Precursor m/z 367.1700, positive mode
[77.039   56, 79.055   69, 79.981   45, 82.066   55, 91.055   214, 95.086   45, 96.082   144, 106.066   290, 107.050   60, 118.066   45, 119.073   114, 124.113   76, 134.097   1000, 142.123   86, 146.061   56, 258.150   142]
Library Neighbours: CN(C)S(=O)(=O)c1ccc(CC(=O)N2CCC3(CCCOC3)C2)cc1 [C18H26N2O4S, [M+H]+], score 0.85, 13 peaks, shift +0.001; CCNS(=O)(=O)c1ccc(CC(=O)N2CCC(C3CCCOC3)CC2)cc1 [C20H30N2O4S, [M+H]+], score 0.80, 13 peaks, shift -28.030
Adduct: [M+H]+
Candidate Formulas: C18H26N2O4S (+3.8 ppm), C15H30N2O4S2 (-5.4 ppm), C16H26N6S2 (-9.0 ppm); 77 CHNOPSFCl formulas within 10 ppm
Formula: C18H26N2O4S
Fragments: 258.150 C16H20NO2+; 134.097 C9H12N+; 106.066 C7H8N+; 96.082 C6H10N+; 91.055 C7H7+
Smiles: CCNS(=O)(=O)c1ccc(CC(=O)N2CCC3(CCCOC3)C2)cc1
Name: N-ethyl-4-(2-{7-oxa-2-azaspiro[4.5]decan-2-yl}-2-oxoethyl)benzene-1-sulfonamide
Instrument: Bruker timsTOF Pro 2
Collision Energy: 60 eV
